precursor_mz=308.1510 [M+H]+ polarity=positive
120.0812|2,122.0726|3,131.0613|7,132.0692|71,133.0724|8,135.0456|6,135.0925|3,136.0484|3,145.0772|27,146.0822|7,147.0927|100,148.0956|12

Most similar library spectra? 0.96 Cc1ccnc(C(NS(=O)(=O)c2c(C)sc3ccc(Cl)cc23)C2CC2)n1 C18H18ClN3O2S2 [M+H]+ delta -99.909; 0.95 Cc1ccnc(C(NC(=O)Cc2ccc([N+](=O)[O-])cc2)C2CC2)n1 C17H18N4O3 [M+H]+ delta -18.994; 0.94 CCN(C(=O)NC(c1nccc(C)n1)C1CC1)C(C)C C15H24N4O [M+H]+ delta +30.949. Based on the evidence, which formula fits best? C17H17N5O. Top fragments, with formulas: 147.0927 C9H11N2+; 145.0772 C9H9N2+; 132.0692 C8H8N2+. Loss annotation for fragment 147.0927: C8H7N3O. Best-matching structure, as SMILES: Cc1ccnc(C(NC(=O)Nc2ccc(C#N)cc2)C2CC2)n1. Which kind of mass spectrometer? Bruker timsTOF Pro 2. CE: 40 eV. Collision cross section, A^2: 178.4.
